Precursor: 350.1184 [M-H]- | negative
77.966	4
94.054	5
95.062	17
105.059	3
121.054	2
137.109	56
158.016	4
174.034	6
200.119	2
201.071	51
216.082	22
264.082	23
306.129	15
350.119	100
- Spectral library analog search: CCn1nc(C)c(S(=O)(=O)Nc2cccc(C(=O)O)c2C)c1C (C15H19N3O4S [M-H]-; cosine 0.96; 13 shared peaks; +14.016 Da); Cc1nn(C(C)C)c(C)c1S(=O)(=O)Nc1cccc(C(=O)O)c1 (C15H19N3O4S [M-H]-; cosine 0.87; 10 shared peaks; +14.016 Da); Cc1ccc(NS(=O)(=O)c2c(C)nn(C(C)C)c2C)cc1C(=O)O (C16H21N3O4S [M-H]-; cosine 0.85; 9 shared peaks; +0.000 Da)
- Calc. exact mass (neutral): 351.1253
- Formulas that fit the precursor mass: C16H21N3O4S (+1.1 ppm), C16H19ClFN5O (-1.5 ppm), C17H17N7S (-2.7 ppm), C12H21N3O9 (-6.0 ppm); 75 CHNOPSFCl formulas within 10 ppm
- What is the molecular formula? C16H21N3O4S
- Structure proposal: Cc1nn(C(C)C)c(C)c1S(=O)(=O)Nc1cccc(C(=O)O)c1C
- Instrument: Bruker timsTOF Pro 2
- CE: stepped 20/40/60 eV
- CCS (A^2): 176.8
